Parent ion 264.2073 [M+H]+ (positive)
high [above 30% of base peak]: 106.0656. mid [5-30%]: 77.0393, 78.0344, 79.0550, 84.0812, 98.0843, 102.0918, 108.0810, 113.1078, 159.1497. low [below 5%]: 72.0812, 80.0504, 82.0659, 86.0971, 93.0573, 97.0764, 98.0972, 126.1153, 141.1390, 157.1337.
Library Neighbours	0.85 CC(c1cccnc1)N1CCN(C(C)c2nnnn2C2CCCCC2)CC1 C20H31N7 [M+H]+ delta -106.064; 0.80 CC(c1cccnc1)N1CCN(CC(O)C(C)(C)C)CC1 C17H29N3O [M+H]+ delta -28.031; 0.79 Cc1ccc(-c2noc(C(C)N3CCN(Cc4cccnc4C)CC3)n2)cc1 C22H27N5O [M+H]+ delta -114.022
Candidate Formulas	C15H25N3O (+1.0 ppm), C13H30NO2P (-5.3 ppm), C14H30ClNO (-6.0 ppm), C8H22FN9 (+6.9 ppm); 5 CHNOPSFCl formulas within 10 ppm
Formula	C15H25N3O
Fragments	113.1078 C6H13N2+; 106.0656 C7H8N+; 78.0344 C5H4N+
Groups	alcohol, tertiary amine, pyridine, piperazine
Smiles	CC(O)CN1CCN(C(C)c2cccnc2)CC1C
Instrument	Bruker timsTOF Pro 2
Collision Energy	40 eV
Ccs	166.5
